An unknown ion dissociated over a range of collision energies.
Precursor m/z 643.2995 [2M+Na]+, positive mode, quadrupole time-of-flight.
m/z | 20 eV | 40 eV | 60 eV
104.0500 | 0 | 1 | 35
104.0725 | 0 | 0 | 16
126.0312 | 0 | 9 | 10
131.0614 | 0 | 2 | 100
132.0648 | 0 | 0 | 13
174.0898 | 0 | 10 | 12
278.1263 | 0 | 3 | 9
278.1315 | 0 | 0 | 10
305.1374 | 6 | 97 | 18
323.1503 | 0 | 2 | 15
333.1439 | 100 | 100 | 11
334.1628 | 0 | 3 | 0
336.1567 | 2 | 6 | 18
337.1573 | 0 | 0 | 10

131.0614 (C8H7N2+) becomes the base peak at high energy, while 333.1439 (C16H18N6NaO+) holds that role at low energy.
FRAGMENTS	333.1439 C16H18N6NaO+; 131.0614 C8H7N2+
FORMULA	C16H18N6O
SMILES	c1(C2CCCCC2)nc(Cn2nnc(-c3ccccc3)n2)no1
NAME	2-[(5-cyclohexyl-1,2,4-oxadiazol-3-yl)methyl]-5-phenyl-2H-1,2,3,4-tetrazole
